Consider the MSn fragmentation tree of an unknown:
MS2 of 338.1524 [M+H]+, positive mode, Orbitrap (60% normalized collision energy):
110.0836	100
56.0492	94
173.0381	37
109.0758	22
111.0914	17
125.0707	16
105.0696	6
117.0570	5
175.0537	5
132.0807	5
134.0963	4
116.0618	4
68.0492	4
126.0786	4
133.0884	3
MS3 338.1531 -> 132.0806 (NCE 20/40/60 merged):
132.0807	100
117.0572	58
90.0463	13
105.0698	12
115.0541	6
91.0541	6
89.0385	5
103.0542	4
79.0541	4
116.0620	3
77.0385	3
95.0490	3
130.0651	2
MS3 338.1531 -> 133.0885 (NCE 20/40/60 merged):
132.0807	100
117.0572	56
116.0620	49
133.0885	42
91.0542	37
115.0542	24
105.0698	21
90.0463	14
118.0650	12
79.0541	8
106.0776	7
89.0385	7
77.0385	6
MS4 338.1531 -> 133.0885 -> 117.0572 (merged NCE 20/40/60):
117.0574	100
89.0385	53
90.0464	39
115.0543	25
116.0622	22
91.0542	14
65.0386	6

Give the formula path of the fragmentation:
C16H24N3O3S+ -(C7H14N2O3S)-> C9H10N+
C16H24N3O3S+ -(C7H13N2O3S)-> C9H11N+ -(CH4)-> C8H7N+
formula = C16H23N3O3S
smiles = c1(S(=O)(=O)NCC(OC)c2ccccc2C)c(C)nn(C)c1C
